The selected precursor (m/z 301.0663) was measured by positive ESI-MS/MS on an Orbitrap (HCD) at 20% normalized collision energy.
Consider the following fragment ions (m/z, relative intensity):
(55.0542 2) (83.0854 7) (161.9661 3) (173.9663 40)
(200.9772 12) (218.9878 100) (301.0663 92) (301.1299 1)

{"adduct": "[M+H]+", "neutral_mass": "300.0586", "precursor_ion": "C11H18BrN4O+", "fragments": "218.9878 C5H8BrN4O+; 200.9772 C5H6BrN4+; 173.9663 C4H5BrN3+; 83.0854 C6H11+", "formula": "C11H17BrN4O", "rdbe": "5", "groups": "amide, pyrazole, aryl bromide", "smiles": "Nc1nn(CC(=O)NC2CCCCC2)cc1Br"}
